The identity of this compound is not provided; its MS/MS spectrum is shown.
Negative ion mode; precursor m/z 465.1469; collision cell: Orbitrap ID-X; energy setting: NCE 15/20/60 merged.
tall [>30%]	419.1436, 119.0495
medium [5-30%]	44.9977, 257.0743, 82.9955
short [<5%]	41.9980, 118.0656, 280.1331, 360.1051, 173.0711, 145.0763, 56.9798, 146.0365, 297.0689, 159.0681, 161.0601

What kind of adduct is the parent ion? [M+HCOO]-
Precursor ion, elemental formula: C25H25N2O5S-
Major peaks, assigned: 257.0743 C14H13N2OS-, 119.0495 C8H7O-, 118.0656 C8H8N-, 82.9955 C4H3S-, 41.9980 CNO-
What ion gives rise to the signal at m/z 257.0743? C14H13N2OS-
What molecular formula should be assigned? C24H24N2O3S
Equivalents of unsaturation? 14
Canonical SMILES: COc1ccc(CCC(=O)Nc2ccc3c(c2)CN(C(=O)c2cccs2)CC3)cc1
